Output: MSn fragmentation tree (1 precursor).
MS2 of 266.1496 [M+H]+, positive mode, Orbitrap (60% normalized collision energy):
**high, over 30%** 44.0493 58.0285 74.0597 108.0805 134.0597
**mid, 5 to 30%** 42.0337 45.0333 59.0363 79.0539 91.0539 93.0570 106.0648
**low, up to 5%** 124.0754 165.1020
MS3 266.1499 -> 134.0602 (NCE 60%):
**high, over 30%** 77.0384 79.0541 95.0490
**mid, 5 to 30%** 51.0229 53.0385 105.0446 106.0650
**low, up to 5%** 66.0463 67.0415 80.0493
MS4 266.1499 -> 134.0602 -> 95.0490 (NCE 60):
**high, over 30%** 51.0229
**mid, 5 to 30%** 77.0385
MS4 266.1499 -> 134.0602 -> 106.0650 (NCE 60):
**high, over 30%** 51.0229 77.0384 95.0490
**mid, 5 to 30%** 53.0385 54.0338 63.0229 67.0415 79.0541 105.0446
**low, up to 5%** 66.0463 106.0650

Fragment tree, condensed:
C13H20N3O3+ -(C5H12N2O2)-> C8H8NO+ -(C2HN)-> C6H7O+
C13H20N3O3+ -(C5H12N2O2)-> C8H8NO+ -(CO)-> C7H8N+
Question: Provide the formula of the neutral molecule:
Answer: C13H19N3O3
Question: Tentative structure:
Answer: CNC(=O)c1ccc(NC(=O)C(N)COC)c(C)c1
